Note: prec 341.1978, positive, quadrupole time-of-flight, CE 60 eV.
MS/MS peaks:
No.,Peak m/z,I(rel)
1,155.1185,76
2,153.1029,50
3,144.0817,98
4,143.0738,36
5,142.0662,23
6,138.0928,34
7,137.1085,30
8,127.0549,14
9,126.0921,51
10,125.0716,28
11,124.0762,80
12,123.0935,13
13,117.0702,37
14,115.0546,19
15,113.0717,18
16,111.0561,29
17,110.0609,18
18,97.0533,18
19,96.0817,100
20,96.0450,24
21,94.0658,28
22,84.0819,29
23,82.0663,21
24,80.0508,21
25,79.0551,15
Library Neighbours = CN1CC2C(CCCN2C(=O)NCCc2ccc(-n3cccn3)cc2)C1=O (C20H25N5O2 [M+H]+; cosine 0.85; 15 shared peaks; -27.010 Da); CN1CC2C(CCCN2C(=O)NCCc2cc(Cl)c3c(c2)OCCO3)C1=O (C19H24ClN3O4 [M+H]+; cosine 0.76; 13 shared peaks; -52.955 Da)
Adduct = [M+H]+
Formula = C19H24N4O2
Fragments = 155.1185 C8H15N2O+; 153.1029 C8H13N2O+; 144.0817 C10H10N+; 143.0738 C10H9N+; 138.0928 C8H12NO+; 126.0921 C7H12NO+; 124.0762 C7H10NO+; 96.0817 C6H10N+
Smiles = CN1CC2C(CCCN2C(=O)NCCc2cccc3[nH]ccc23)C1=O
